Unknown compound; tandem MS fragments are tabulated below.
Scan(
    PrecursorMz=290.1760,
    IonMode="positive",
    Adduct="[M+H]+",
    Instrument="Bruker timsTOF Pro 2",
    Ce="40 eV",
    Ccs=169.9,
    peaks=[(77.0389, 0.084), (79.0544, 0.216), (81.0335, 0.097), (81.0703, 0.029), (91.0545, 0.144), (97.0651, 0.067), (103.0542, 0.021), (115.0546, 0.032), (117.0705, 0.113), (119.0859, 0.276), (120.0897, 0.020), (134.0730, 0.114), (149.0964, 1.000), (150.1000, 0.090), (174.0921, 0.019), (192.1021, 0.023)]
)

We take [M+H]+, so the intact neutral weighs 290.1760 - 1.0073 = 289.1687 Da.
10 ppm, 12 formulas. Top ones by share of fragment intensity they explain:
C17H23NO3 +3.2 ppm, 95%
C11H24N5O2P +6.8 ppm, 87%
C10H20FN7O2 +8.6 ppm, 89%
Formula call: C17H23NO3 | +3.2 ppm | RDBE 7
Main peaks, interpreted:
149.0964 C10H13O+, loss of C7H11NO2
134.0730 C9H10O+, loss of C8H14NO2
119.0859 C9H11+, loss of C8H13NO3
91.0545 C7H7+, loss of C10H17NO3; benzyl/tropylium
79.0544 C6H7+, loss of C11H17NO3
It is N-[2-(3-methoxy-4-methylphenyl)ethyl]-7-oxabicyclo[2.2.1]heptane-2-carboxamide, C17H23NO3; SMILES string COc1cc(CCNC(=O)C2CC3CCC2O3)ccc1C.
